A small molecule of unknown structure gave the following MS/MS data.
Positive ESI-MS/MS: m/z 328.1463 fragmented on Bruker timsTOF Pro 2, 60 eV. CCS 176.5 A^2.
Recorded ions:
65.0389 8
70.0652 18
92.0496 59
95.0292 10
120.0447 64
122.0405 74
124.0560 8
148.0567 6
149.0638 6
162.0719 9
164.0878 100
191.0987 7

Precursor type [M+H]+; M(neutral) = 328.1463 - 1.0073 = 327.1390 Da.
Elemental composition C18H18FN3O2 (+2.2 ppm, RDBE 11), picked from 41 formulas within 10 ppm.
Sub-formulas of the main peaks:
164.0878 C10H11FN+, loss of C8H8N2O2
122.0405 C7H5FN+, loss of C11H14N2O2
120.0447 C7H6NO+, loss of C11H13FN2O
92.0496 C6H6N+, loss of C12H13FN2O2
70.0652 C4H8N+, loss of C14H11FN2O2
Result: N-[1-(2-fluorophenyl)-2-oxopiperidin-3-yl]-2-(pyridin-3-yl)acetamide | C18H18FN3O2 | O=C(Cc1cccnc1)NC1CCCN(c2ccccc2F)C1=O
Alternative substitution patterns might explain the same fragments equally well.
